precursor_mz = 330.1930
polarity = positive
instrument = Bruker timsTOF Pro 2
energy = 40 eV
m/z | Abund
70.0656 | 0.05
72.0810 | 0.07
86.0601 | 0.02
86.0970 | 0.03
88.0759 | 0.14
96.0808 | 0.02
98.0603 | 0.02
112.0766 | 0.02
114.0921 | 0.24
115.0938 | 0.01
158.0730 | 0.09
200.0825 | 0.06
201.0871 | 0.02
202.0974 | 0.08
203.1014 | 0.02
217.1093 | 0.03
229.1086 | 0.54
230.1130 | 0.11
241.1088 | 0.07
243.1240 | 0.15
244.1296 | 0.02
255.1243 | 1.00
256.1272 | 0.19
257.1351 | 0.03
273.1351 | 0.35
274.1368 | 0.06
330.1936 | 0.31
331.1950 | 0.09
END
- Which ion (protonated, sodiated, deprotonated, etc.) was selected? [M+H]+
- What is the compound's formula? C17H23N5O2
- Fragment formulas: 273.1351 C14H17N4O2+; 255.1243 C14H15N4O+; 229.1086 C12H13N4O+
- Proposed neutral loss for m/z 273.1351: C3H7N
- Elucidated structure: Cc1nc(-c2ccc(NCC3CN(C)CCO3)nc2)[nH]c(=O)c1C
